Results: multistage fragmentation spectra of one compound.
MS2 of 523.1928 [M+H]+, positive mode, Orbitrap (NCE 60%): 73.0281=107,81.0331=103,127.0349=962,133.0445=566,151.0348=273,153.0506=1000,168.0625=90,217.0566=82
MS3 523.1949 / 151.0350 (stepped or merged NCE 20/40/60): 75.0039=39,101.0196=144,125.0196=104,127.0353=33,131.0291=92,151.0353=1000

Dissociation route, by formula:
C23H29F2N6O4S+, minus C14H24N6O4S gives C9H5F2+
Formula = C23H28F2N6O4S
Name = Ticagrelor
Smiles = CCCSc1nc(NC2CC2c2ccc(F)c(F)c2)c2nnn(C3CC(OCCO)C(O)C3O)c2n1
